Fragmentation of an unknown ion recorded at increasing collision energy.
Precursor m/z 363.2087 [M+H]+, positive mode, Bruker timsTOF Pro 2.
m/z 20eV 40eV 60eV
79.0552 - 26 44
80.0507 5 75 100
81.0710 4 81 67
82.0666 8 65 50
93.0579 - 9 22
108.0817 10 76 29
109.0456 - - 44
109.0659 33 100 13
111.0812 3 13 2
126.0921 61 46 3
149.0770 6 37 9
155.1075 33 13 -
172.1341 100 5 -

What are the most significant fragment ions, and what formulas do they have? 172.1341 C9H18NO2+, 155.1075 C9H15O2+, 149.0770 C10H10F+, 126.0921 C7H12NO+, 111.0812 C7H11O+, 109.0456 C7H6F+, 82.0666 C5H8N+, 81.0710 C6H9+. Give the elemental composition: C20H27FN2O3. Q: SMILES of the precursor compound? CCOC1CC(NC(=O)NC2CC(c3cccc(F)c3)C2)C12CCCO2.
